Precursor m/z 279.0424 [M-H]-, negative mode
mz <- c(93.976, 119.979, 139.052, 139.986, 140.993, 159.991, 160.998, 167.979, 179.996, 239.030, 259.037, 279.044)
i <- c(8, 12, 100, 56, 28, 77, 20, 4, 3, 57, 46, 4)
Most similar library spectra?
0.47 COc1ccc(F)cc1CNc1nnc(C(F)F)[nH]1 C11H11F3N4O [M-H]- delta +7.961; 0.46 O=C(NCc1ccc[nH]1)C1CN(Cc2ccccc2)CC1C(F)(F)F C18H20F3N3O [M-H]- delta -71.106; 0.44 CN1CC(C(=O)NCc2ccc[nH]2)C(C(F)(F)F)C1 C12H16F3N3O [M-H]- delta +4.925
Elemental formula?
C10H11F3N2O2S
Give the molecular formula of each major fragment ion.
239.030 C10H8FN2O2S-; 159.991 C5H2F2N2S-; 139.986 C5HFN2S-
Seeing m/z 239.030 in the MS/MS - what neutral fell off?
F2H2
SMILES:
Cc1nc(NC(=O)C2CCCO2)sc1C(F)(F)F
Instrument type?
Bruker timsTOF Pro 2
CE:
40 eV
Collision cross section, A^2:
156.5
